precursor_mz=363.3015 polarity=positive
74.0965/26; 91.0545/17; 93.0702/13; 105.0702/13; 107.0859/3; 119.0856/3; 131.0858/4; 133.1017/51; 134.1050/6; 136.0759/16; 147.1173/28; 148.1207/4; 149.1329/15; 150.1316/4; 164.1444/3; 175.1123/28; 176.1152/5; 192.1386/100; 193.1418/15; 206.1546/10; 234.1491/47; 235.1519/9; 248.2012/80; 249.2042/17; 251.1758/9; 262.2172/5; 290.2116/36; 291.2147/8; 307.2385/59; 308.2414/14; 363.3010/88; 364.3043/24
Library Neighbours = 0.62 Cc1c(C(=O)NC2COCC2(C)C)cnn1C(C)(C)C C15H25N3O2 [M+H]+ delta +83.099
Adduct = [M+H]+
Formula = C22H38N2O2
Neutral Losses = C4H8 (butene) to 307.2385
Smiles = CC(C)(C)NC(=O)CC12CC3CC(C1)CC(CC(=O)NC(C)(C)C)(C3)C2
Name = N-tert-butyl-2-{3-[(tert-butylcarbamoyl)methyl]adamantan-1-yl}acetamide
Instrument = Bruker timsTOF Pro 2
Collision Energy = 20/40/60 eV combined
Ccs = 194.4
